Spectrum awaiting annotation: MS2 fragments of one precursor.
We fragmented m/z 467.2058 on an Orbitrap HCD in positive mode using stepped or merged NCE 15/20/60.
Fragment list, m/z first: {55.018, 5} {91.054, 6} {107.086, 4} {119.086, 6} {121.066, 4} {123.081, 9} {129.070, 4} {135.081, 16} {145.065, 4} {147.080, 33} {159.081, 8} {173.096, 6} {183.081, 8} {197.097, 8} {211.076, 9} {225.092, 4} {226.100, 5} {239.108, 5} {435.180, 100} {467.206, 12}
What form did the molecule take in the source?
[M+H]+
Elemental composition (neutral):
C27H30O7
Top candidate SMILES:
c1occc1C1CC2OC3C4OC(=O)C5(C)C=CC(=O)C(C)(C45)C(CC(=O)OC)C3(C)C2=C1C
Compound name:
Nimbolide
